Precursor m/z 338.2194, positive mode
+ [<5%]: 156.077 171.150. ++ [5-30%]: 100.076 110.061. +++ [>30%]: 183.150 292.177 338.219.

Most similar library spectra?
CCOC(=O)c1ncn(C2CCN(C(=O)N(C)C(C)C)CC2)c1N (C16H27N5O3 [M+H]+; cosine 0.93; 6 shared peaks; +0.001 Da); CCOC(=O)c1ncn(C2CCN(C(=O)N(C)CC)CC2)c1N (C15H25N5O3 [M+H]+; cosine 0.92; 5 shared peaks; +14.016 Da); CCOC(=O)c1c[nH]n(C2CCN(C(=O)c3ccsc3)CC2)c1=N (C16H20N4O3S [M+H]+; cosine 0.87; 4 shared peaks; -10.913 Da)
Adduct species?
[M+H]+
Neutral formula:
C16H27N5O3
Candidate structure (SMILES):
CCOC(=O)c1ncn(C2CCN(C(=O)N(CC)CC)CC2)c1N
Instrument:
Bruker timsTOF Pro 2
Which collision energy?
20 eV
Collision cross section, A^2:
183.7
